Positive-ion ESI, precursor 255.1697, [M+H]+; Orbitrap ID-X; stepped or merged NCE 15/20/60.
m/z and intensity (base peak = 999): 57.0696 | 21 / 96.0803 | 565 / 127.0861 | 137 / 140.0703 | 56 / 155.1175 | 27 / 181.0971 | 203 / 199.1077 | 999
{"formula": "C13H22N2O3", "smiles": "CC(C)(C)OC(=O)N1CCCC2(CCC(=O)N2)C1"}
